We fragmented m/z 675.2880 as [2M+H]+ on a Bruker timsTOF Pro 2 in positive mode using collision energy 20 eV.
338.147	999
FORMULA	C17H18F3N3O
FRAGMENTS	338.147 C17H19F3N3O+
